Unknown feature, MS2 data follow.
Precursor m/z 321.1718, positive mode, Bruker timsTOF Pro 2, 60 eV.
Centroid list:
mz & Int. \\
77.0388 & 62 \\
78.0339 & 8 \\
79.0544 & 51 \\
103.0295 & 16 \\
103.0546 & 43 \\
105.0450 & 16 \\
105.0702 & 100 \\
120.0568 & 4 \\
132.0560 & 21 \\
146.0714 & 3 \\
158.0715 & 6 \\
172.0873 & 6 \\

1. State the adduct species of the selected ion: [M+H]+
2. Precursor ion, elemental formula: C19H21N4O+
3. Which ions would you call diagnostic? 77.0388 = phenyl
4. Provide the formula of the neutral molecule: C19H20N4O
5. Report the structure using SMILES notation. N#Cc1cccnc1NCC1CC(=O)N(CCc2ccccc2)C1
6. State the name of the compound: 2-({[5-oxo-1-(2-phenylethyl)pyrrolidin-3-yl]methyl}amino)pyridine-3-carbonitrile
